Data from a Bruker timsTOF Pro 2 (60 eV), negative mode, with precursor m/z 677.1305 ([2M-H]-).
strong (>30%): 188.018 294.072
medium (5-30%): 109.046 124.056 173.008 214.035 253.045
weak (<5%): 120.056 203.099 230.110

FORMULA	C14H14FN3O4S
SMILES	c1cc(S(=O)(=O)N2CC(c3cc(C(=O)O)[nH]n3)C2)cc(F)c1C
